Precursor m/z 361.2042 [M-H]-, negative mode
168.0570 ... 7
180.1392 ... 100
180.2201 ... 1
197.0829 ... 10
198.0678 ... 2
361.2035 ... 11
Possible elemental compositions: C22H26N4O (+2.3 ppm), C12H24F2N10O (+3.4 ppm), C21H30O5 (+5.9 ppm), C19H32F2O2S (+6.5 ppm), C11H26N10O4 (-6.6 ppm); 36 CHNOPSFCl formulas within 10 ppm
From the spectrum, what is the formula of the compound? C22H26N4O
Write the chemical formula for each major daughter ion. 197.0829 C11H9N4-; 180.1392 C11H18NO-; 168.0570 C10H6N3-
Connectivity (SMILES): N#Cc1cccc(-c2c[nH]c(CNC(=O)C3CCC4CCCCC4C3)n2)c1
Instrument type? Bruker timsTOF Pro 2
CE: 40 eV
CCS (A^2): 201.7
